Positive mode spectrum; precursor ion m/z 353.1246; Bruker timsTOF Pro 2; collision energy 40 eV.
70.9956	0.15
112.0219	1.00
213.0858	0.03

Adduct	[M+H]+
Formula	C16H18F2N4OS
Fragments	112.0219 C5H6NS+
Smiles	c1sc(C)nc1CN1CC(F)CC1CNC(=O)c1ccncc1F
